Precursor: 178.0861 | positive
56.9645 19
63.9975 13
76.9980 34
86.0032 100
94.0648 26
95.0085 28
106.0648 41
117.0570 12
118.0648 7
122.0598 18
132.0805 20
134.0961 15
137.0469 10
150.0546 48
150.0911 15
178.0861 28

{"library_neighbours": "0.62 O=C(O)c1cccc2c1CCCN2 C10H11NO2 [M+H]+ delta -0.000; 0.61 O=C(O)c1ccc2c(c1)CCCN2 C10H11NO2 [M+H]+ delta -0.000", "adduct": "[M+H]+", "formula": "C10H11NO2", "neutral_losses": "C2H4 (ethylene) to 150.0546", "smiles": "O=C(O)c1ccnc2c1CCCC2", "instrument": "Orbitrap ID-X", "collision_energy": "NCE 60%"}
